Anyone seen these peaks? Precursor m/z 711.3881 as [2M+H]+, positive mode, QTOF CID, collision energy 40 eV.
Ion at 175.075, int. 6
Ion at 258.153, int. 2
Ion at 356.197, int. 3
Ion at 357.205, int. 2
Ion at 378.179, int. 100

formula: C20H25N3O3
fragments: 175.075 C11H11O2+
groups: amide; benzene ring; piperidine
smiles: CCc1nc(C2CCCCN2C(=O)c2cccc3c2OCC3(C)C)no1
